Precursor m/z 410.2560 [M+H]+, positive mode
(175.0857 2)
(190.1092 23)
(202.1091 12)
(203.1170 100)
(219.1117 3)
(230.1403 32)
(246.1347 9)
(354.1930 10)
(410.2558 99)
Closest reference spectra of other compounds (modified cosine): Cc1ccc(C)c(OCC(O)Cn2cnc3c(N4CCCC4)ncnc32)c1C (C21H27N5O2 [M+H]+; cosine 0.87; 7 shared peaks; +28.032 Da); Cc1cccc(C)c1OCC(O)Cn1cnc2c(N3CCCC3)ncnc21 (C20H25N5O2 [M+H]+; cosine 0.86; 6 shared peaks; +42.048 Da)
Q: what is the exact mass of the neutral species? 409.2478
Chemical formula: C23H31N5O2
Which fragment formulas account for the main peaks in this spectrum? 354.1930 C19H24N5O2+; 246.1347 C12H16N5O+; 230.1403 C12H16N5+; 202.1091 C10H12N5+; 190.1092 C9H12N5+
Precursor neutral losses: C4H8 (butene) to 354.1930
Top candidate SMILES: C1CCCN1c1ncnc2c1ncn2CC(O)COc1ccc(C(C)(C)C)cc1C
MS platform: Bruker timsTOF Pro 2
CE: 40 eV
Collision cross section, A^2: 194.6
